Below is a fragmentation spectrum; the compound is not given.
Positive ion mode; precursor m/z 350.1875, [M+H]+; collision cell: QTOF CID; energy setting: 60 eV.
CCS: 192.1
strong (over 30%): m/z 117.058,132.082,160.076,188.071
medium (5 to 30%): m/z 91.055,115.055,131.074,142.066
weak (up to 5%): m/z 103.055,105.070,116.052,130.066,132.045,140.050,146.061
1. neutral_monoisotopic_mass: 349.1790
2. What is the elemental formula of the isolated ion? C21H24N3O2+
3. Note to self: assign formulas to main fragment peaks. 188.071 C11H10NO2+; 160.076 C10H10NO+; 142.066 C10H8N+; 132.082 C9H10N+; 131.074 C9H9N+; 117.058 C8H7N+; 115.055 C9H7+; 91.055 C7H7+
4. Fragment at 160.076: C10H10NO+
5. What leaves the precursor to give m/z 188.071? C10H14N2
6. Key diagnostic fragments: 91.055 = benzyl/tropylium
7. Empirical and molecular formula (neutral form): C21H23N3O2
8. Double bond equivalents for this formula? 12
9. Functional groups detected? amide, lactam, benzene ring, pyridine
10. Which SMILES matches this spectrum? CN1C(=O)CCc2cc(C(=O)NCC3(c4ccccn4)CCC3)ccc21
11. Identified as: 1-methyl-2-oxo-N-{[1-(pyridin-2-yl)cyclobutyl]methyl}-1,2,3,4-tetrahydroquinoline-6-carboxamide
